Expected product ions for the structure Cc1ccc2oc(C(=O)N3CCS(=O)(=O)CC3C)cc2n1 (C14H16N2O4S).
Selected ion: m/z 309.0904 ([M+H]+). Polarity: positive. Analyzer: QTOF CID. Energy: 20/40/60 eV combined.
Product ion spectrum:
intense (> 30 %): 309.0911
moderate (5–30 %): 104.0503; 106.0663; 134.0610; 147.0689; 148.0759; 160.0404; 160.0765; 162.0558
faint (≤ 5 %): 77.0390; 79.0546; 105.0578; 120.0819; 133.0529; 159.0559; 175.0874; 203.0819
CCS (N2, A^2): 173.1
